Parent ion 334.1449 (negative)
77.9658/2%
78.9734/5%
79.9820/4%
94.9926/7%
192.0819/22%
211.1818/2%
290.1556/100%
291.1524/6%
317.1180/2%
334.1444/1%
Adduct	[M-H]-
Formula	C13H25N3O5S
Fragments	290.1556 C12H24N3O3S-, 192.0819 C6H14N3O2S-, 94.9926 H3N2O2S-, 79.9820 H2NO2S-, 78.9734 HNO2S-
Neutral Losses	CO2 (carbon dioxide) to 290.1556
Groups	carboxylic acid; amide; sulfonamide; piperidine
Smiles	CCC(CC)(C(=O)O)C(=O)N1CCCC(CNS(N)(=O)=O)C1
Instrument	Bruker timsTOF Pro 2
Collision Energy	20/40/60 eV combined
Ccs	171.9
